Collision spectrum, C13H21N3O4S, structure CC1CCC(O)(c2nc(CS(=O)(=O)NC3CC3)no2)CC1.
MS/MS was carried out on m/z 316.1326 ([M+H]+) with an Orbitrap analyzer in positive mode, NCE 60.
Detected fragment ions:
42.0337 4 C2H4N+
44.0493 3 C2H6N+
55.0539 9 C4H7+
56.0492 42 C3H6N+
57.0570 43 C3H7N+
58.0648 3 C3H8N+
67.0538 39 C5H7+
68.0492 3
70.0647 23
71.0599 2
79.0538 4 C6H7+
81.0694 3 C6H9+
91.0538 7
93.0695 16 C7H9+
95.0487 5 C6H7O+
95.0851 100 C7H11+
112.0863 3
113.0956 7 C7H13O+
123.0800 3
147.1036 3
